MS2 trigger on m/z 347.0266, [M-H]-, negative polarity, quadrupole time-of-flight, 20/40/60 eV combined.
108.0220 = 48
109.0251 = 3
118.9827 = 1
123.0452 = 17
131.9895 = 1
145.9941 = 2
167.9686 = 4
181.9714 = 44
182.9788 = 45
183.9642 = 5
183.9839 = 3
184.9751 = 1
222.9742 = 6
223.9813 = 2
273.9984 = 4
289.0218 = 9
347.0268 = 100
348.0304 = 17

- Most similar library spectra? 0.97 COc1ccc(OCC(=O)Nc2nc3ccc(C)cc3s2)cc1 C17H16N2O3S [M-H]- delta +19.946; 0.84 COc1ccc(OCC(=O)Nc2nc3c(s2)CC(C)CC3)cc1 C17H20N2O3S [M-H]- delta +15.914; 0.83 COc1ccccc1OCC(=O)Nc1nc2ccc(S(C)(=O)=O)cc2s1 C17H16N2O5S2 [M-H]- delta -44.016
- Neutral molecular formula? C16H13ClN2O3S
- Report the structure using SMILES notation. COc1ccccc1OCC(=O)Nc1nc2ccc(Cl)cc2s1
